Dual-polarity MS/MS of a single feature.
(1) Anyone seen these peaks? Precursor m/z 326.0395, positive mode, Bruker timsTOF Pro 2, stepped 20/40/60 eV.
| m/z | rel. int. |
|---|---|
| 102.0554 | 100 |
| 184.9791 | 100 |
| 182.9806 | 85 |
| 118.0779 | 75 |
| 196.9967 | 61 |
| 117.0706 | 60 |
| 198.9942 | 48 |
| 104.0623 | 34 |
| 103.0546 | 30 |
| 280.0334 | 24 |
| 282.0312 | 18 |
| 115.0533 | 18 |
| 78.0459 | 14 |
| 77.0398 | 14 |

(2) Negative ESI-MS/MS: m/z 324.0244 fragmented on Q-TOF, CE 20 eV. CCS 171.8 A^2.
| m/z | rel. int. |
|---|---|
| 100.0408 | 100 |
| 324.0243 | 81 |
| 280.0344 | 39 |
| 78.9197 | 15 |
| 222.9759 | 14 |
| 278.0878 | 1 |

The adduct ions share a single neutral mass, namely 325.0322 from 326.0395 as [M+H]+; 325.0317 from 324.0244 as [M-H]-.
Formula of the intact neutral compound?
C14H16BrNO3
Can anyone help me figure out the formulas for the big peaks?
from the [M-H]- precursor, 280.0344 C13H15BrNO-, 222.9759 C10H8BrO-, 100.0408 C4H6NO2-, 78.9197 Br-
Deduced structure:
Cc1cc(CCC(=O)NC2(C(=O)O)CC2)ccc1Br
